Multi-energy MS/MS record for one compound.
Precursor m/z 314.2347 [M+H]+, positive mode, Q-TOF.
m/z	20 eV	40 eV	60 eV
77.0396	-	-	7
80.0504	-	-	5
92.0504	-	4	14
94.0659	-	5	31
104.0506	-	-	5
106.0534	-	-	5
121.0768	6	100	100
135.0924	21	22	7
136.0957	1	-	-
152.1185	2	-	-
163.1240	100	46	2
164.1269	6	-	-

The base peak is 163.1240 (C10H15N2+) when the collision energy is low and 121.0768 (C7H9N2+) when it is high.
State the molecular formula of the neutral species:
C18H27N5
Structure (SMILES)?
CC(C)n1ncc2c1C(NCc1cccnc1N(C)C)CCC2
